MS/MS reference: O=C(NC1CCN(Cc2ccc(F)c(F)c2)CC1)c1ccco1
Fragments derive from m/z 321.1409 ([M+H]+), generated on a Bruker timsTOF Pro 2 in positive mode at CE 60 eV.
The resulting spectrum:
95.014  2; 101.021  9; 107.030  5; 127.036  100
